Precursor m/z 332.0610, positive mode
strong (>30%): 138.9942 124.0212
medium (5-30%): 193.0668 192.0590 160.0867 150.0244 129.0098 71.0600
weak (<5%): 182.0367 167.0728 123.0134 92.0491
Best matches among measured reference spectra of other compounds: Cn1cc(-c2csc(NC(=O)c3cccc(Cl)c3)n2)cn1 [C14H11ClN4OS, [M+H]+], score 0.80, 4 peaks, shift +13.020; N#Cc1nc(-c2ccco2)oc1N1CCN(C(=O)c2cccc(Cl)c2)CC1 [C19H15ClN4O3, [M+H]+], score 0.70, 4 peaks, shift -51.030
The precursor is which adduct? [M+H]+
Monoisotopic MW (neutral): 331.0546
Composition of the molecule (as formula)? C16H14ClN3OS
Which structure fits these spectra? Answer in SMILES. c1ncccc1CSC1=NCCN1C(=O)c1cccc(Cl)c1
Instrument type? Orbitrap ID-X
Which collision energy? 60% (normalized)
